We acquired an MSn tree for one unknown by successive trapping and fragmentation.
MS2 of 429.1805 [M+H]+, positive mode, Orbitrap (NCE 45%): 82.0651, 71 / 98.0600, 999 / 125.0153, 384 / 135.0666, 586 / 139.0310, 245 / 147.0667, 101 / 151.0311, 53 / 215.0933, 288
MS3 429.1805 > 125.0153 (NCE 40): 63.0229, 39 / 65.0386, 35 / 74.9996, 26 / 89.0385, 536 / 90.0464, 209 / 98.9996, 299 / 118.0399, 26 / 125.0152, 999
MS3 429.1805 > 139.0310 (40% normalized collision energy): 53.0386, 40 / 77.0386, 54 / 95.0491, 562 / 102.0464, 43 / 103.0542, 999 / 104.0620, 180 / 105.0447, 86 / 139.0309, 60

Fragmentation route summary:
C21H26ClN6O2+ -(C14H20N6O2)-> C7H6Cl+
C21H26ClN6O2+ -(C13H18N6O2)-> C8H8Cl+
formula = C21H25ClN6O2
smiles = NC1(C(=O)NC(CCO)c2ccc(Cl)cc2)CCN(c2ncnc3[nH]ccc23)CC1
name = capivasertib
